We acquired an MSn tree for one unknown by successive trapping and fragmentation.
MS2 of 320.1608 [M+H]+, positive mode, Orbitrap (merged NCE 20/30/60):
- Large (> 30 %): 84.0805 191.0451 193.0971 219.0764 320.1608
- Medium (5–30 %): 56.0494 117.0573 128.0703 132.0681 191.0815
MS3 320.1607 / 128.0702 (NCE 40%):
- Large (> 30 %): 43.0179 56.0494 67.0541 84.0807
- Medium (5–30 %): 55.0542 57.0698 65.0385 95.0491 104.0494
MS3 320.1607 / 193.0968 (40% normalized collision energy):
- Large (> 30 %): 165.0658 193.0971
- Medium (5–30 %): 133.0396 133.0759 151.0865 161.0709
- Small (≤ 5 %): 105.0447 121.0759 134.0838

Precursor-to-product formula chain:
C16H22N3O4+, minus C10H12N2O2 gives C6H10NO2+
C16H22N3O4+, minus C6H9NO2 gives C10H13N2O2+
Formula	C16H21N3O4
Smiles	COC(=O)c1cnc2c(c1)CCCN2C(=O)N1CCCC(O)C1
